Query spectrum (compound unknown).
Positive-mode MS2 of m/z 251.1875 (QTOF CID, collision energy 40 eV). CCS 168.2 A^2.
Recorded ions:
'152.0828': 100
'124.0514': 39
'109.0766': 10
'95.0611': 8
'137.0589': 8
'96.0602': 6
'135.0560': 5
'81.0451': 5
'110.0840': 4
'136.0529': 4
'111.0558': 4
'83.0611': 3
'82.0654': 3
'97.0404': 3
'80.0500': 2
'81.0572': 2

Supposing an [M+H]+ ion, M works out to 251.1875 - 1.0073 = 250.1802 Da.
Candidate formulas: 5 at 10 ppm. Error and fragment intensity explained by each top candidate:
C10H23FN4O2 -1.1 ppm, 3%
C11H27N2O2P -3.2 ppm, 2%
C13H22N4O +3.4 ppm, 96%
C12H27ClN2O -3.9 ppm, 2%
The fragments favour C13H22N4O (+3.4 ppm; RDBE 5).
Assign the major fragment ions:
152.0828 C7H10N3O+, loss of C6H13N
137.0589 C6H7N3O+, loss of C7H16N
135.0560 C7H7N2O+, loss of C6H16N2
124.0514 C5H6N3O+, loss of C8H17N
109.0766 C6H9N2+, loss of C7H14N2O
95.0611 C5H7N2+, loss of C8H16N2O
81.0451 C4H5N2+, loss of C9H18N2O
Each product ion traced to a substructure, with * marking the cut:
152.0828 *C(=O)Nc1cn(C)nc1CC
124.0514 *C(=O)Nc1cn(C)nc1*
109.0766 *c1cn(C)nc1CC
81.0451 *c1cn(C)nc1*
So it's C=CCC(CC)NC(=O)Nc1cn(C)nc1CC, which fits C13H22N4O.
